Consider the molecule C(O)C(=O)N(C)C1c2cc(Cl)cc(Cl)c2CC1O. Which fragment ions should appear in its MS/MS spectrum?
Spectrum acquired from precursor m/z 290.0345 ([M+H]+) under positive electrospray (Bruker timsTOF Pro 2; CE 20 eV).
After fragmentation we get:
72.045 -- 7.5 C3H6NO+; 90.055 -- 100.0 C3H8NO2+; 166.018 -- 12.1; 200.987 -- 43.6 C9H7Cl2O+; 214.018 -- 15.0 C10H10Cl2N+; 290.035 -- 18.4 C12H14Cl2NO3+
CCS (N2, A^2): 164.8
